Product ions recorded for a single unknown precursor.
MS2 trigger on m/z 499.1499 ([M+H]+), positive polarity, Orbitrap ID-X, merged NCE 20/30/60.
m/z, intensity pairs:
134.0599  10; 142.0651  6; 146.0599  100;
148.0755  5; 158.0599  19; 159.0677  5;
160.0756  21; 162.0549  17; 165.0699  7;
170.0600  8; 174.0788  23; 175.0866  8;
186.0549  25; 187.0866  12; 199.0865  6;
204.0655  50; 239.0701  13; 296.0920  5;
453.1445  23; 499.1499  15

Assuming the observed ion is [M+H]+, M is 499.1499 - 1.0073 = 498.1426 Da.
With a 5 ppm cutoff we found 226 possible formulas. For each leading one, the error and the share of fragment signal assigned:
C28H22N2O7 -0.2 ppm, 100%
C26H24F2N2O4S +0.3 ppm, 100%
C19H24FN6O7P -0.4 ppm, 100%
C18H20F2N8O7 +0.6 ppm, 100%
C20H24ClFN6O6 -0.7 ppm, 100%
Parsimony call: C28H22N2O7 (-0.2 ppm, RDBE 19) beats C18H20F2N8O7, which covers the fragments equally but needs more heteroatom kinds.
Key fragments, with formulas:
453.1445 C27H21N2O5+, loss of formic acid (or H2O + CO) (CH2O2)
204.0655 C11H10NO3+, loss of C17H13NO4
186.0549 C11H8NO2+, loss of C17H15NO5
174.0788 C10H10N2O+, loss of C18H13O6
146.0599 C9H8NO+, loss of C19H15NO6
Which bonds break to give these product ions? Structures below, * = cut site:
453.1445 *C(Cc1c[nH]c2ccc(O)cc12)NC(=O)COc1ccc2c(-c3ccccc3)cc(=O)oc2c1
204.0655 *C(Cc1c[nH]c2ccc(O)cc12)C(=O)O
174.0788 *NC(*)Cc1c[nH]c2ccc(O)cc12
146.0599 *Cc1c[nH]c2ccc(O)cc12
Which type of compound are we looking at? Neoflavones
Hit: EiM07-29406, C28H22N2O7, c1cccc(-c2cc(=O)oc3cc(OCC(=O)NC(Cc4c[nH]c5ccc(O)cc45)C(=O)O)ccc23)c1
